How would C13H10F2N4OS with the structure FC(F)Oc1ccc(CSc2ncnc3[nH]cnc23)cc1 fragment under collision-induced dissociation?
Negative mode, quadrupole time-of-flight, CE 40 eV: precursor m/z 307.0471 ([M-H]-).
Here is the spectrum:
high (above 30% of base peak) at m/z 150.001.
mid (5-30%) at m/z 117.021 [C5HN4-] 122.990.
low (below 5%) at m/z 223.063.
